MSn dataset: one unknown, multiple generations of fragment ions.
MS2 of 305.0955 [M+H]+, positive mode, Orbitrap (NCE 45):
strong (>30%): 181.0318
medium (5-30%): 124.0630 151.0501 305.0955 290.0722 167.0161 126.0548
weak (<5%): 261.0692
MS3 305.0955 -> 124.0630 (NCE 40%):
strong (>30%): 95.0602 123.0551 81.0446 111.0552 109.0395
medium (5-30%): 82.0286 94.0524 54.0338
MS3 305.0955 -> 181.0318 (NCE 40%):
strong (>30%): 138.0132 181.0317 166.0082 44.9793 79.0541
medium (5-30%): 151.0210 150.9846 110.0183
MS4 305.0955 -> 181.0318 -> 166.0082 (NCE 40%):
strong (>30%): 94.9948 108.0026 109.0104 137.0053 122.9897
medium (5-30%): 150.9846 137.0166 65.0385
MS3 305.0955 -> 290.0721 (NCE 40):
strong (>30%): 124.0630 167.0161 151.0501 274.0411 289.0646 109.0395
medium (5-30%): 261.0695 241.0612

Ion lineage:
C15H17N2O3S+ -(C9H9O2S)-> C6H8N2O+
C15H17N2O3S+ -(C6H8N2O)-> C9H9O2S+ -(CH3)-> C8H6O2S+
C15H17N2O3S+ -(CH3)-> C14H14N2O3S+
Q: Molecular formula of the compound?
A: C15H16N2O3S
Q: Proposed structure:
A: COc1ccc(NC(=O)c2ccc(SC)cc2OC)cn1
